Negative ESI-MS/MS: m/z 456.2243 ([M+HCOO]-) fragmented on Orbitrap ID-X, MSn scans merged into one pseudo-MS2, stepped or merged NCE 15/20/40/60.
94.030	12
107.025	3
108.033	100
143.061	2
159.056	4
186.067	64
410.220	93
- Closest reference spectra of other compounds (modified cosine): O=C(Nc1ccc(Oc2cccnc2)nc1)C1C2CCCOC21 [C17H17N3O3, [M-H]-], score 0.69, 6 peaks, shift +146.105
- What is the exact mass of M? 411.2270
- Give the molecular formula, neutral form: C22H29N5O3
- Which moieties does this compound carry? amide; urea; pyridine; piperidine
- Deduced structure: CCC(CC)C(=O)N1CCC(NC(=O)Nc2ccc(Oc3cccnc3)nc2)CC1
